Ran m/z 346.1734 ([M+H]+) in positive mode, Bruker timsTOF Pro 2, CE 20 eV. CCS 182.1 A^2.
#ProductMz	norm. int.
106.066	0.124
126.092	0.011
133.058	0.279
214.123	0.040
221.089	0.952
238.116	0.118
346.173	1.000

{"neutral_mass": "345.1653", "candidate_formulas": "C21H25ClFN (+0.5 ppm), C19H21F2N3O (+2.5 ppm), C11H20FN9O3 (-3.4 ppm), C18H23N3O4 (-7.9 ppm); 43 CHNOPSFCl formulas within 10 ppm", "formula": "C19H21F2N3O", "smiles": "O=C(CC1C=CCC1)NC(Cc1nccn1C(F)F)c1ccccc1"}
